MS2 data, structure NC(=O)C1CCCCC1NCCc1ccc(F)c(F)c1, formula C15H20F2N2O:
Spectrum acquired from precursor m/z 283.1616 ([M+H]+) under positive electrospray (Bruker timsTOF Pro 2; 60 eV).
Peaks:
Major (30-100%) at m/z 101.039 141.052 121.045.
Moderate (5-30%) at m/z 115.036 91.055 75.023 139.036 95.030 129.045 119.030 81.070.
Minor (0-5%) at m/z 79.054 127.036 94.066 74.015 109.045.
CCS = 162.4
